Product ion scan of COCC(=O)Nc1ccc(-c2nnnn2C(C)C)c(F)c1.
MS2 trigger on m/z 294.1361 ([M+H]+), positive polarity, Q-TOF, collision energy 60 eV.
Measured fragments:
{75.023, 4} C6H3+; {78.035, 4}; {89.038, 5}; {90.034, 17} C6H4N+; {95.029, 9} C6H4F+; {102.035, 41}; {103.030, 8}; {108.025, 4} C6H3FN+; {110.041, 6} C6H5FN+; {117.046, 41}; {121.034, 4} C7H4FN+; {122.042, 18} C7H5FN+; {123.049, 11} C7H6FN+; {129.046, 60}; {136.044, 30}; {137.052, 94}; {138.035, 10} C7H5FNO+; {149.052, 100}; {162.045, 5}; {192.068, 9} C8H7FN5+
CCS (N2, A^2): 170.0
